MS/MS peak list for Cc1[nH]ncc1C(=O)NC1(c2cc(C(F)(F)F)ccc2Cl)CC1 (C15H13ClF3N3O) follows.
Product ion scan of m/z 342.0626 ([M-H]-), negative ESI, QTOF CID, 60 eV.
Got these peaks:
over 30% at m/z 106.0415.
5 to 30% at m/z 81.0461 90.0112.
up to 5% at m/z 65.0149 174.0105.
CCS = 180.0
